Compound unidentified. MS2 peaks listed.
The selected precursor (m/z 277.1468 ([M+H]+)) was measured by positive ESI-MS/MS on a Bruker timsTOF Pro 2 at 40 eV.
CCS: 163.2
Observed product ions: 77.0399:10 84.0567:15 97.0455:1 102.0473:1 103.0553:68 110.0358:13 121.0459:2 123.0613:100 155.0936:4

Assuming [M+H]+, subtracting the adduct gives 277.1468 - 1.0073 = 276.1395 Da for the neutral.
Formula: C14H17FN4O, +3.2 ppm, RDBE 8 (one of 17 candidates at 10 ppm).
Going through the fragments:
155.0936 C6H11N4O+, loss of C8H7F
123.0613 C8H8F+, loss of C6H10N4O
110.0358 C4H4N3O+, loss of C10H14FN
84.0567 C3H6N3+, loss of C11H12FNO
Verdict: CCN(C(=O)Nc1cn[nH]c1)C(C)c1ccc(F)cc1 (formula C14H17FN4O).
